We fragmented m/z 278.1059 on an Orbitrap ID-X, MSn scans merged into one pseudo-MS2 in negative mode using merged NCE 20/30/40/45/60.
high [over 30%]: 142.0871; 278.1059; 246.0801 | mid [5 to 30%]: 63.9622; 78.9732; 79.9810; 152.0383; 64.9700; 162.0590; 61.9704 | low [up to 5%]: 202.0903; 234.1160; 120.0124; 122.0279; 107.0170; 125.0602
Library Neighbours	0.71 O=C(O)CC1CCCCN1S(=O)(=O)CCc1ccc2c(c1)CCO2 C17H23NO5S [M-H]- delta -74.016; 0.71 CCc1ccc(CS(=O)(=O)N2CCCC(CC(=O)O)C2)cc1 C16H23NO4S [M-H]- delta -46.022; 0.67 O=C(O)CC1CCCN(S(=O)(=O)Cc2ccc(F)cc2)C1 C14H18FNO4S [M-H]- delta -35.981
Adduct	[M-H]-
Formula	C11H21NO5S
Precursor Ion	C11H20NO5S-
Fragments	246.0801 C10H16NO4S-; 142.0871 C7H12NO2-; 63.9622 O2S-
Neutral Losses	CH4O (methanol) to 246.0801
Rdbe	2
Groups	carboxylic acid; methoxy; sulfonamide
Smiles	COCC(C)S(=O)(=O)NC1CCC(C(=O)O)CC1
